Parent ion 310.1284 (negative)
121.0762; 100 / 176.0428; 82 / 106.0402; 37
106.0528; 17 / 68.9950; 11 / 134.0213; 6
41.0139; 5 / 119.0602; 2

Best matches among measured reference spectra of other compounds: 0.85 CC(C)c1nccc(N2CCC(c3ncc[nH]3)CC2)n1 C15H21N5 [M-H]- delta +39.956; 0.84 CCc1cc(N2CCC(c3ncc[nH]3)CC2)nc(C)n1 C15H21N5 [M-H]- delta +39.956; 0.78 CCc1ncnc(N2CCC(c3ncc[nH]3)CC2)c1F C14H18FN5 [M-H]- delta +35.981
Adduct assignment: [M-H]-
Formula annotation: C14H16F3N5
Connectivity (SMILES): Cc1cc(C(F)(F)F)nc(N2CCC(c3ncc[nH]3)CC2)n1
Instrument: Orbitrap ID-X
Collision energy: NCE 60%
